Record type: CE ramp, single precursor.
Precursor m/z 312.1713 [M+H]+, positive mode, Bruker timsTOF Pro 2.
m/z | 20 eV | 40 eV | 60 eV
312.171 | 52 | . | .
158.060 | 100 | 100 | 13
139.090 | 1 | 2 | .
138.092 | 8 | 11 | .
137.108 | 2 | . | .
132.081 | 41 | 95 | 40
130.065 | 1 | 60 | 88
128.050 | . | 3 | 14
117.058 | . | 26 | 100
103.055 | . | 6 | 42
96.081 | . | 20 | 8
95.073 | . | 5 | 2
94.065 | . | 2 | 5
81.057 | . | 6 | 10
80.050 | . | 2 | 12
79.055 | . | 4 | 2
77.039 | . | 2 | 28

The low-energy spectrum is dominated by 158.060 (C10H8NO+), the high-energy spectrum by 117.058 (C8H7N+).
Question: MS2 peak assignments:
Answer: 158.060 C10H8NO+; 138.092 C8H12NO+; 132.081 C9H10N+; 130.065 C9H8N+; 128.050 C9H6N+; 117.058 C8H7N+; 96.081 C6H10N+; 81.057 C5H7N+
Question: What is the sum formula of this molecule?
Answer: C18H21N3O2
Question: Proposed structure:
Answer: Cc1noc(C)c1C(C)CNC(=O)c1cc2c(C)cccn2c1
